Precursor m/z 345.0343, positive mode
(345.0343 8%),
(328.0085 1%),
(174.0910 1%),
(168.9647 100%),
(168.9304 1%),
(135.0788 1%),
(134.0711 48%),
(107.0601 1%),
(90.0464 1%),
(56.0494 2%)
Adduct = [M+H]+
Formula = C15H13BrN4O
Name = N-[(4-bromophenyl)methyl]-2-methylimidazo[1,2-b]pyridazine-6-carboxamide
Smiles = c1(C)cn2nc(C(=O)NCc3ccc(Br)cc3)ccc2n1
Instrument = Orbitrap ID-X
Collision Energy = 45% (normalized)
